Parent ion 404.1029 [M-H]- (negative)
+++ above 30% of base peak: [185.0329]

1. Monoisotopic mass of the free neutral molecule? 405.1100
2. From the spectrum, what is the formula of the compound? C20H15F4N3O2
3. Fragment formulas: 185.0329 C8H4F3N2-
4. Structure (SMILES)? CC(O)(Cn1ccc2cc(F)ccc21)C(=O)Nc1ccc(C#N)c(C(F)(F)F)c1
5. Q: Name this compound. (R)-UT-155
6. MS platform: Orbitrap ID-X
7. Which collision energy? NCE 60%
